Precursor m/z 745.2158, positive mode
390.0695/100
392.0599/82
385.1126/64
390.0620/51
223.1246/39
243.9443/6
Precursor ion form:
[2M+Na]+
Proposed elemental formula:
C14H23N3O4S2
What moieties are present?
amide; sulfonamide; thiazole
2D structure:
CCCOC1CCCN(S(=O)(=O)c2cnc(NC(C)=O)s2)CC1
Name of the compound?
N-{5-[(4-propoxyazepan-1-yl)sulfonyl]-1,3-thiazol-2-yl}acetamide
MS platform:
Bruker timsTOF Pro 2
Energy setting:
60 eV
CCS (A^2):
261.3
